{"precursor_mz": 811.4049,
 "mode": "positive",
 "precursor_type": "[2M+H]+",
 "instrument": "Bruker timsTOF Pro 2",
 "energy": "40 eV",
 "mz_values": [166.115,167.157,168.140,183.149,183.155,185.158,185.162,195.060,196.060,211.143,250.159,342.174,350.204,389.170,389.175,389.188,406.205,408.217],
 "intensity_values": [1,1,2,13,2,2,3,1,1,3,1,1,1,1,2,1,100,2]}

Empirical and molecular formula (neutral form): C20H25F2N5O2
Structure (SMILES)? Cc1c(C(=O)N2CCC(C3OCCCC3N)CC2)nnn1-c1ccc(F)c(F)c1
